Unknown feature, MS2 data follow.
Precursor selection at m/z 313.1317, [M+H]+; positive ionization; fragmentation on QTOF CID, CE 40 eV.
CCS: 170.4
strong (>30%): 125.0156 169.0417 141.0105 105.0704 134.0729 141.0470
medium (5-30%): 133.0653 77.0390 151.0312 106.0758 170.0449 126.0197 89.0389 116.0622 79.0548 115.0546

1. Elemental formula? C15H21ClN2O3
2. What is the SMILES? CCOc1cccc(Cl)c1CN1CCOC(C(=O)NC)C1
3. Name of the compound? 4-[(2-chloro-6-ethoxyphenyl)methyl]-N-methylmorpholine-2-carboxamide
